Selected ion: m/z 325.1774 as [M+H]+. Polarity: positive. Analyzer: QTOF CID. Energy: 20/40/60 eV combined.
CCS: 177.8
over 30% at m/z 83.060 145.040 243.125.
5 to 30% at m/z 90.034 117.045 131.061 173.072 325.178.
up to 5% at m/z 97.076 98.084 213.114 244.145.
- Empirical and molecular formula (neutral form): C17H20N6O
- In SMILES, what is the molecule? C1CN(C)C(c2nccn2C)CN1C(=O)c1ccc2[nH]ncc2c1
